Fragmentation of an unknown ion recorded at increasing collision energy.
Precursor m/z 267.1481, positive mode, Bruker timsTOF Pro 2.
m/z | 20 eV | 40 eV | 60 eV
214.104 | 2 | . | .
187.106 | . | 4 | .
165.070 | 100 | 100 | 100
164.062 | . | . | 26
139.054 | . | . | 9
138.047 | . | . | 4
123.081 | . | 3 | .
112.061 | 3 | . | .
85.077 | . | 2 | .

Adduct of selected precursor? [M+H]+
What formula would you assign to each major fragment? 165.070 C13H9+, 164.062 C13H8+
Elemental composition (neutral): C17H18N2O
SMILES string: CCNC(=O)CNC1c2ccccc2-c2ccccc21
